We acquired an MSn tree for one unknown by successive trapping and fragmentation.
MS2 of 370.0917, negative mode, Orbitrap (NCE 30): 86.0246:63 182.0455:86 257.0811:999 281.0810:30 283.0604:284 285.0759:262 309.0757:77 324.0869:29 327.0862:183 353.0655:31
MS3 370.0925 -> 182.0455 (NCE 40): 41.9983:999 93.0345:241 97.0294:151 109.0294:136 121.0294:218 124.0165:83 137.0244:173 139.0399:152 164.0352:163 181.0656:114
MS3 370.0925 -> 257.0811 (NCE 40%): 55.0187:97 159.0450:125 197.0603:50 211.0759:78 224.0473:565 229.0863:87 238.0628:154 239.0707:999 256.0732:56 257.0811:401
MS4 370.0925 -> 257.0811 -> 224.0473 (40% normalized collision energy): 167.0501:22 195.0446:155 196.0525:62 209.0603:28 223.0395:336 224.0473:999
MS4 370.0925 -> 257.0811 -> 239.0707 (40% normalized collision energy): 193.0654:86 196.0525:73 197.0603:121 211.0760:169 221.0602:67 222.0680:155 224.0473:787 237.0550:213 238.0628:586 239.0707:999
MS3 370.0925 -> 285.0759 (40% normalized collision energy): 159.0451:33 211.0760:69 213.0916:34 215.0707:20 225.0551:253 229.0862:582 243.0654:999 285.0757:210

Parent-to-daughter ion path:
C19H16NO7- -(C11H8O3)-> C8H8NO4-
C19H16NO7- -(C4H3NO3)-> C15H13O4- -(CH5O)-> C14H8O3-
C19H16NO7- -(C4H3NO3)-> C15H13O4- -(H2O)-> C15H11O3-
C19H16NO7- -(C3H3NO2)-> C16H13O5-
Determine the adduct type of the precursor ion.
[M-H]-
Top-ranked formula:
C19H17NO7
Compound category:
Phenylpropanoids and polyketides > Tetracyclines
Molecule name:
Incyclinide
Resolved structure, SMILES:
NC(=O)C1=C(O)C2(O)C(=O)C3=C(O)c4c(O)cccc4CC3CC2CC1=O
